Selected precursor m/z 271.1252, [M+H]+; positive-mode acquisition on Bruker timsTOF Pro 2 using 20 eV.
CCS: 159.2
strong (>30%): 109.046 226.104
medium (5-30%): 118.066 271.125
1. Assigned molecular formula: C16H15FN2O
2. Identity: (2S)-1-[(4-fluorophenyl)methyl]-2,3-dihydro-1H-indole-2-carboxamide
3. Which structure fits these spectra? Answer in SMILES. NC(=O)C1Cc2ccccc2N1Cc1ccc(F)cc1
